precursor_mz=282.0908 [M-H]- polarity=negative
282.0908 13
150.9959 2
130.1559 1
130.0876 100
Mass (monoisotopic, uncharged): 283.0975. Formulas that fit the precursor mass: C14H18ClNO3 (+2.0 ppm), C12H14FN3O4 (+4.4 ppm), C9H19Cl2N5O (+5.0 ppm), C20H13NO (-5.8 ppm); 30 CHNOPSFCl formulas within 10 ppm. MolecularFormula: C14H18ClNO3. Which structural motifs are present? carboxylic acid, amide, benzene ring, aryl chloride. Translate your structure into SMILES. CCC(C)(CC(=O)O)NC(=O)Cc1cccc(Cl)c1. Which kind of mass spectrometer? Bruker timsTOF Pro 2. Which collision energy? stepped 20/40/60 eV. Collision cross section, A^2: 168.8.
